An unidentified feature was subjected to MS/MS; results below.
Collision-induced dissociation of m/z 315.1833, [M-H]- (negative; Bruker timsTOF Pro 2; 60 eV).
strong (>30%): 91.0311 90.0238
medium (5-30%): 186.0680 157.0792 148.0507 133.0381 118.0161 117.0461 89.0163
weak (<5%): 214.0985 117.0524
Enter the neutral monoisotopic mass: 316.1899
Parent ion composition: C17H23N4O2-
Annotated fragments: 214.0985 C12H12N3O-, 148.0507 C7H6N3O-, 133.0381 C7H5N2O-, 118.0161 C6H2N2O-, 117.0461 C7H5N2-, 91.0311 C5H3N2-
Fragment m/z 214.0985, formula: C12H12N3O-
Which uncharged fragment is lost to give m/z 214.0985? C5H11NO
Top-ranked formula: C17H24N4O2
IHD? 8
Which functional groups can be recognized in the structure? amide, methoxy, tertiary amine, nitrile, pyrrolidine
Enter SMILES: c1cc(C(=O)N(C)C2CCCC2N2CCC(OC)C2)[nH]c1C#N
Title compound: 5-cyano-N-[(1R,2S)-2-(3-methoxypyrrolidin-1-yl)cyclopentyl]-N-methyl-1H-pyrrole-2-carboxamide
